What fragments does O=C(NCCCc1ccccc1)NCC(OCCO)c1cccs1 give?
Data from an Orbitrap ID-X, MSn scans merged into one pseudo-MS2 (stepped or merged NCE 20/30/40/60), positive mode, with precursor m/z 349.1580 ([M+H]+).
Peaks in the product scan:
65.038 29
67.042 13 C4H5N+
82.065 16
93.057 36
97.011 42 C5H5S+
99.026 40 C5H7S+
126.037 100 C6H8NS+
287.121 25 C16H19N2OS+
